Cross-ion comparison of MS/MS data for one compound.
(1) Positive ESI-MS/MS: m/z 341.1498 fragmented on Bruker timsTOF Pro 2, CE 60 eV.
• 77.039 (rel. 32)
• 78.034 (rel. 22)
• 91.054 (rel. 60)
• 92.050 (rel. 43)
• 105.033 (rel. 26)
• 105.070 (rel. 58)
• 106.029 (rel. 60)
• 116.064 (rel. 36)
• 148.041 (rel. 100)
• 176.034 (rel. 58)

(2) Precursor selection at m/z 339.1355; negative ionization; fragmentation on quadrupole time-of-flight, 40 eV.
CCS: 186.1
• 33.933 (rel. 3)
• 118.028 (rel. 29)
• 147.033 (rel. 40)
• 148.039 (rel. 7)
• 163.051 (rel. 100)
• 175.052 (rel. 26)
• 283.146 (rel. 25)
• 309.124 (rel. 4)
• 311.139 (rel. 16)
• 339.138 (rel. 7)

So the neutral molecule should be 340.1425 from 341.1498 as [M+H]+; 340.1428 from 339.1355 as [M-H]-.
FORMULA: C19H20N2O4
FRAGMENTS: from the [M-H]- precursor, 283.146 C17H19N2O2-, 175.052 C9H7N2O2-, 163.051 C8H7N2O2-, 147.033 C8H5NO2-, 118.028 C7H4NO-
SMILES: Cc1cc(CCNC(=O)c2ccc3c(c2)OCC(=O)N3)cc(C)c1O
